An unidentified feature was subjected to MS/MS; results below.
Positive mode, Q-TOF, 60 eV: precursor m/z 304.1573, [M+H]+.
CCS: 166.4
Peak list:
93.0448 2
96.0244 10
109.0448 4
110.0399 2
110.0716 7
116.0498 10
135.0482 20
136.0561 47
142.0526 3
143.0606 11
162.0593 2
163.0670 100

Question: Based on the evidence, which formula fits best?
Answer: C15H18FN5O
Question: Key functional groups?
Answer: methoxy; aniline nitrogen; pyridine; pyrrolidine; aryl fluoride
Question: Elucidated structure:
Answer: COC1CC(c2nnc3n2CCC3)N(c2ncccc2F)C1
Question: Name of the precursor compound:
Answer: 3-fluoro-2-[(2S,4R)-4-methoxy-2-{5H,6H,7H-pyrrolo[2,1-c][1,2,4]triazol-3-yl}pyrrolidin-1-yl]pyridine
